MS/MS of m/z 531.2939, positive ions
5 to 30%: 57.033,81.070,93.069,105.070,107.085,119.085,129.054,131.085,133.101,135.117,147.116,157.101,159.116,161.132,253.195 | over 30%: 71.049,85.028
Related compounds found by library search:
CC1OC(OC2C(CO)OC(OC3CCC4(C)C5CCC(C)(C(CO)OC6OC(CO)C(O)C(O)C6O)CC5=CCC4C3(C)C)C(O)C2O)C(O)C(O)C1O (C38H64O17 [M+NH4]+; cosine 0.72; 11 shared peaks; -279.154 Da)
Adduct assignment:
[M+H]+
Write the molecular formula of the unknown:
C30H42O8
Please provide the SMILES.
CC1OC(OC2C=C3CCC4C(CCC5(C)C(c6ccc(=O)oc6)CCC45O)C3(C)CC2)C(O)C(O)C1O
Proposed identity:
proscillaridin
Family-level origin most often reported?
Hyacinthaceae
Instrument:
Orbitrap ID-X
CE:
45% (normalized)
